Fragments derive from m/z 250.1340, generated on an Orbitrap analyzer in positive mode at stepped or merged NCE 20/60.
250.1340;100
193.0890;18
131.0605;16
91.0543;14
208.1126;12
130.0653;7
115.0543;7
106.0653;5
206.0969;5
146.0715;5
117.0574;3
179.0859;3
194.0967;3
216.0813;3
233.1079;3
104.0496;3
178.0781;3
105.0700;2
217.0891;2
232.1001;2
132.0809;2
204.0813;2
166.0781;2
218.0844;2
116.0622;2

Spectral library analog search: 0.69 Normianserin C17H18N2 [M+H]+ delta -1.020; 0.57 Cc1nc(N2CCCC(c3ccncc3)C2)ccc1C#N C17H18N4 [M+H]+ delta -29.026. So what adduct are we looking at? [M+H]+. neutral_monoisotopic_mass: 249.1266. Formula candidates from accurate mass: C16H15N3 (+0.5 ppm), C8H19N5O2S (+3.1 ppm), C13H16FN3O (-4.1 ppm); 5 CHNOPSFCl formulas within 5 ppm. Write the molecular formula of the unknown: C16H15N3. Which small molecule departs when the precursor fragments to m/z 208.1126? CH2N2. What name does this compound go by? epinastine. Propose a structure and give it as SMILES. N1=C(N)N2c3ccccc3Cc3ccccc3C2C1.
